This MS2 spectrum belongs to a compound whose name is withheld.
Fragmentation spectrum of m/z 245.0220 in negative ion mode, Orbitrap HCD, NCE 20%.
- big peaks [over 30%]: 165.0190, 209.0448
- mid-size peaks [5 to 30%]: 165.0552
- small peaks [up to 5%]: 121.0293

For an [M+Cl]- ion, the uncharged species has mass 245.0220 - 34.9694 = 210.0526 Da.
We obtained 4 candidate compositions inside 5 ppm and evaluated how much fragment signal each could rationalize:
C8H12F2O2S 0.0 ppm, 98%
C10H10O5 -1.1 ppm, 100%
C6H6F4N4 -1.2 ppm, 60%
C5H11ClN4O3 +3.0 ppm, 0%
Rather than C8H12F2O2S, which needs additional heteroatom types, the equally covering C10H10O5 is selected (-1.1 ppm, RDBE 6).
Main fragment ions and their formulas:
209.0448 C10H9O5-, loss of hydrogen chloride (ClH)
165.0552 C9H9O3-, loss of CHClO2
165.0190 C8H5O4-, loss of C2H5ClO
121.0293 C7H5O2-, loss of C3H5ClO3
Possible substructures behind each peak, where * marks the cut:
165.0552 *c1c(O)ccc(O)c1C(O)C(*)C
165.0190 *C(=O)c1c(O)ccc(O)c1C(*)O
Biosynthetic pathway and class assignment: Shikimates and Phenylpropanoids; Coumarins; Isocoumarins
Reported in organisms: Paraconiothyrium sporulosum
Taken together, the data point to CC1OC(=O)c2c(O)ccc(O)c2C1O (C10H10O5).
